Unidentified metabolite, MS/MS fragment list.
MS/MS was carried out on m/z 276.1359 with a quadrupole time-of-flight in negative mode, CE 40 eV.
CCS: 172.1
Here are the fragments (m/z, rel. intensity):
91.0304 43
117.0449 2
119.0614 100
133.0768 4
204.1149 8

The [M-H]- assignment implies a neutral mass of 276.1359 + 1.0073 = 277.1432 Da.
Of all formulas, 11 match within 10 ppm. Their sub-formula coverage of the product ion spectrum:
C14H19N3O3 +1.9 ppm, 100%
C12H24NO4P -4.0 ppm, 100%
C12H16FN7 -7.0 ppm, 100%
Tie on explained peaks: C14H19N3O3 vs C12H16FN7. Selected C14H19N3O3 at +1.9 ppm, RDBE 7.
Key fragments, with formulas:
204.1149 C11H14N3O-, loss of C3H4O2
119.0614 C7H7N2-, loss of C7H11NO3
91.0304 C5H3N2-, loss of C9H15NO3
Structural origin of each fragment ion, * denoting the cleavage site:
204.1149 *N(C(=O)c1ccnc(C2CC2)n1)C(C)C
119.0614 *c1ccnc(C2CC2)n1
Hit: 3-[1-(2-cyclopropylpyrimidin-4-yl)-N-(propan-2-yl)formamido]propanoic acid, C14H19N3O3, CC(C)N(CCC(=O)O)C(=O)c1ccnc(C2CC2)n1
